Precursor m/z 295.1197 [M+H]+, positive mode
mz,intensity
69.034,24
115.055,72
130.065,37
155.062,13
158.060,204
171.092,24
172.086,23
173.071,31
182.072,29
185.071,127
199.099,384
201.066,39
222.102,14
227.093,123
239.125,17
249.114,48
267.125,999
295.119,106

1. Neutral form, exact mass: 294.1117
2. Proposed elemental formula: C16H14N4O2
3. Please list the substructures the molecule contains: benzene ring
4. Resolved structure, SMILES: O=c1ccc(-c2ccccc2)nn1Cc1noc(C2CC2)n1
5. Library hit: 2-[(5-cyclopropyl-1,2,4-oxadiazol-3-yl)methyl]-6-phenyl-2,3-dihydropyridazin-3-one
6. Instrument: Bruker timsTOF Pro 2
7. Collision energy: 20 eV
8. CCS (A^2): 169.2
